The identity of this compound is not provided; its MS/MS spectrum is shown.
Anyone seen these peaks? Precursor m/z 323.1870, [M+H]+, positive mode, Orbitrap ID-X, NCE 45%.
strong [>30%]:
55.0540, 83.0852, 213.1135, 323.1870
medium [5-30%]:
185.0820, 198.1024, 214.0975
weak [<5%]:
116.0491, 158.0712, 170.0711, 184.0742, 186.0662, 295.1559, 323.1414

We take [M+H]+, so the intact neutral weighs 323.1870 - 1.0073 = 322.1797 Da.
Candidates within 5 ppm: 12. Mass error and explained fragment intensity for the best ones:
C19H22N4O +1.1 ppm, 100%
C15H27FO6 +1.7 ppm, 92%
C9H20F2N10O +2.4 ppm, 99%
C11H26N6O3S +3.1 ppm, 95%
C9H23FN10S -4.6 ppm, 95%
Formula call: C19H22N4O | +1.1 ppm | RDBE 11
Which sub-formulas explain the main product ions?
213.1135 C12H13N4+, loss of C7H10O
185.0820 C10H9N4+, loss of C9H14O
83.0852 C6H11+, loss of C13H12N4O
55.0540 C4H7+, loss of C15H16N4O
Explained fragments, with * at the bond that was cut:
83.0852 *C1CCCCC1
Everything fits CCn1nccc1-c1cccc(-c2noc(C3CCCCC3)n2)c1, a C19H22N4O molecule.
